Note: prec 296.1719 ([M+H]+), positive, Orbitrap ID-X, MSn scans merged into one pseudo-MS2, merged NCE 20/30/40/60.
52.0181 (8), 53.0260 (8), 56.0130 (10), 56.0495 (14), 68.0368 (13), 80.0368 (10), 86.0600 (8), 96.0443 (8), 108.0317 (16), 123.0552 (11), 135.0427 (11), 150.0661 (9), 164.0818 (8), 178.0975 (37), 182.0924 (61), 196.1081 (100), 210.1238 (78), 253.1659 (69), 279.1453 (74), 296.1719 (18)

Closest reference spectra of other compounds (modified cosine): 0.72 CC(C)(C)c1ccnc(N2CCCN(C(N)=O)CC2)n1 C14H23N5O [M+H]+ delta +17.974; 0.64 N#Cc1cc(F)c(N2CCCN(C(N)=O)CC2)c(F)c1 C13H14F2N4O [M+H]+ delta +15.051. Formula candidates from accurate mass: C13H21N5O3 (+0.6 ppm), C8H22ClN9O (+3.5 ppm), C11H26N3O4P (-5.0 ppm); 6 CHNOPSFCl formulas within 5 ppm. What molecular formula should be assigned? C13H21N5O3. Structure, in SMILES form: COCc1nc(OC)cc(N2CCCN(C(N)=O)CC2)n1.
